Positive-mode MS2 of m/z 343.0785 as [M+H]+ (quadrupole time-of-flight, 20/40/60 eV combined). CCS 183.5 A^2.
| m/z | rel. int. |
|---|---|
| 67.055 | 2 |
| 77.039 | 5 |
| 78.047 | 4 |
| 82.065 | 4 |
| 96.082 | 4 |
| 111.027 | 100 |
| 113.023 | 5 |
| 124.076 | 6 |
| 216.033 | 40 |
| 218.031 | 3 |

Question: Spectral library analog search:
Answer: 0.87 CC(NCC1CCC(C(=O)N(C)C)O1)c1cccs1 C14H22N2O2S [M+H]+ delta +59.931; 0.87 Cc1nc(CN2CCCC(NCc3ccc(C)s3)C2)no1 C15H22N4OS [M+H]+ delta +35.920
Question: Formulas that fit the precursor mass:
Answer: C7H15F4N4O5P (-1.2 ppm), C14H18N2O4S2 (+1.2 ppm), C10H18ClF3O7 (+5.6 ppm), C10H18N2O9S (-6.1 ppm); 110 CHNOPSFCl formulas within 10 ppm
Question: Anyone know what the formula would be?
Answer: C14H18N2O4S2
Question: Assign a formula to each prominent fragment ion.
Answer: 216.033 C8H10NO4S+, 111.027 C6H7S+, 82.065 C5H8N+
Question: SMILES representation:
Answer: Cc1ccc(CNC(=O)c2cc(S(=O)(=O)N(C)C)oc2C)s1
